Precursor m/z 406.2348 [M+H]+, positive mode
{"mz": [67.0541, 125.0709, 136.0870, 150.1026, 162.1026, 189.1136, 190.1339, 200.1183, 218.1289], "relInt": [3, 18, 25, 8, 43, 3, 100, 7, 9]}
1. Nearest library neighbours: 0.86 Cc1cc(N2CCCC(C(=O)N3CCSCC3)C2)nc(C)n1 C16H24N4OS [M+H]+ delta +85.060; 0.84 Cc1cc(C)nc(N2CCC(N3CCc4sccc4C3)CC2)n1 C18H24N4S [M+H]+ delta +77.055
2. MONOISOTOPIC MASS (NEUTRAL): 405.2277
3. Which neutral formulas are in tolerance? C22H27N7O (-0.5 ppm), C20H36ClNO5 (-1.7 ppm), C11H29F2N9O5 (+3.8 ppm); 32 CHNOPSFCl formulas within 5 ppm
4. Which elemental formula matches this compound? C22H27N7O
5. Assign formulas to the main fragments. 218.1289 C12H16N3O+, 190.1339 C11H16N3+, 162.1026 C9H12N3+, 136.0870 C7H10N3+, 125.0709 C6H9N2O+
6. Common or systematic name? 1-(4,6-dimethylpyrimidin-2-yl)-N-[3-(2-phenylethyl)-1H-1,2,4-triazol-5-yl]piperidine-3-carboxamide
7. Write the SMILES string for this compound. Cc1cc(C)nc(N2CCCC(C(=O)Nc3n[nH]c(CCc4ccccc4)n3)C2)n1
8. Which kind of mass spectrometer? Orbitrap ID-X
9. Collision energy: NCE 60%
